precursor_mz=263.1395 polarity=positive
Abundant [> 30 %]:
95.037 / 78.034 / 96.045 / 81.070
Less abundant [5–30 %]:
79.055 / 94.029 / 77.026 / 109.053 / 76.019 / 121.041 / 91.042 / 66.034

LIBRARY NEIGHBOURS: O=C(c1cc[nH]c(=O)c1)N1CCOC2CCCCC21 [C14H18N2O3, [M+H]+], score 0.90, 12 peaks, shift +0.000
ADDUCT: [M+H]+
NEUTRAL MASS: 262.1317
CANDIDATE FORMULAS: C14H18N2O3 (+1.8 ppm), C12H15FN6 (-7.6 ppm), C7H15FN8O2 (+7.7 ppm); 13 CHNOPSFCl formulas within 10 ppm
FORMULA: C14H18N2O3
FRAGMENTS: 109.053 C6H7NO+; 96.045 C5H6NO+; 95.037 C5H5NO+; 94.029 C5H4NO+; 81.070 C6H9+; 79.055 C6H7+; 78.034 C5H4N+; 77.026 C5H3N+
SMILES: O=C(c1cc[nH]c(=O)c1)N1CCOC2(CCCC2)C1
INSTRUMENT: Bruker timsTOF Pro 2
COLLISION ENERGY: 60 eV
CCS: 167.5
